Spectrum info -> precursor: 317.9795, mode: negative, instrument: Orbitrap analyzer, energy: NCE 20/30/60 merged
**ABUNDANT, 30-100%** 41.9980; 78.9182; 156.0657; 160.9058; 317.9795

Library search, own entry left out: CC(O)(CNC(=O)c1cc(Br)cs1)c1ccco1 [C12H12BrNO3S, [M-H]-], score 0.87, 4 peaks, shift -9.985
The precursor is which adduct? [M-H]-
Top-ranked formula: C11H14BrNO3S
Which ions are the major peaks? 160.9058 C4H2BrS-; 156.0657 C7H10NO3-; 78.9182 Br-; 41.9980 CNO-
Structure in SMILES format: s1cc(Br)cc1C(=O)NCC1(O)CCOCC1
